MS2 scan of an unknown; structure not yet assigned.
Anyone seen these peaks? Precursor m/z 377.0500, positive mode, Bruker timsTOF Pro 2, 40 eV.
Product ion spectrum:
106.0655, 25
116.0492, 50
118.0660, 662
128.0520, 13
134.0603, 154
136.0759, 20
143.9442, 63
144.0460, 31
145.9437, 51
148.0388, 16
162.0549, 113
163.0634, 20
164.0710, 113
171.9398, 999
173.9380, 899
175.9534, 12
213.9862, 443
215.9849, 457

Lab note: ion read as [M+H]+, so M = 377.0500 - 1.0073 = 376.0427 Da.
Allowing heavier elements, C17H17BrN2O3 fits at +1.2 ppm (RDBE 10).
Annotated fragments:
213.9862 C8H9BrNO+, loss of C9H9NO2
171.9398 C5H3BrNO+, loss of C12H15NO2
162.0549 C9H8NO2+, loss of C8H10BrNO
134.0603 C8H8NO+, loss of C9H10BrNO2
118.0660 C8H8N+, loss of C9H10BrNO3
Fragments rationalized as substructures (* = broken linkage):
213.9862 *C(=O)c1cc(Br)cn1C(C)C
171.9398 *C(=O)c1cc(Br)cn1*
162.0549 *N1CC(C(=O)O)c2ccccc21
134.0603 *C(=O)c1cc(*)cn1C(C)C
Best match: CC(C)n1cc(Br)cc1C(=O)N1CC(C(=O)O)c2ccccc21 [C17H17BrN2O3]
